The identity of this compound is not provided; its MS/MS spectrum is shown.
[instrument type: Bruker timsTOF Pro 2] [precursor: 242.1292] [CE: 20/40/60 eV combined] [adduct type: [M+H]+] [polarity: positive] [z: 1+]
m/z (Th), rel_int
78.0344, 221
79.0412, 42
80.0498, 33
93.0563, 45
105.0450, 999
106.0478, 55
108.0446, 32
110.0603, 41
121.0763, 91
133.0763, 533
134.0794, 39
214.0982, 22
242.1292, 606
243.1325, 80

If [M+H]+ is correct, the neutral compound is 242.1292 - 1.0073 = 241.1219 Da.
10 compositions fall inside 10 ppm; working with C14H15N3O (+1.7 ppm; RDBE 9).
Explained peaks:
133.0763 C8H9N2+, loss of C6H7NO
121.0763 C7H9N2+, loss of C7H7NO
105.0450 C6H5N2+, loss of C8H11NO
93.0563 C6H7N+, loss of C8H9N2O
78.0344 C5H4N+, loss of C9H12N2O
Solution: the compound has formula C14H15N3O and SMILES n1cccc(N(CC)C(=O)c2cccnc2)c1C.
